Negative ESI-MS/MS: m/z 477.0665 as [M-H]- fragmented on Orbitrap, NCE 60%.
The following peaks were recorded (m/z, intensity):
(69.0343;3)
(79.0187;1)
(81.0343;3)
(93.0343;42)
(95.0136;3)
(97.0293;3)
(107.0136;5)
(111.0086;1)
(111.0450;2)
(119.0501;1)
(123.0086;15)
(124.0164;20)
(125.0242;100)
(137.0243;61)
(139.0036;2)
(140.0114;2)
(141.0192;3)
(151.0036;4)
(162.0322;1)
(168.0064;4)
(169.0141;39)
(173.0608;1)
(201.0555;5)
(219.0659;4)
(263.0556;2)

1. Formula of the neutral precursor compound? C21H18O13
2. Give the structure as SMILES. C1(OC(=O)c2cc(O)c(O)c(O)c2)C=C(C(=O)O)CC(OC(=O)c2cc(O)c(O)c(O)c2)C1O
3. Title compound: 3,5-Di-O-galloylshikimic acid
4. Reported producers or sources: Castanopsis sieboldii, Castanopsis cuspidata
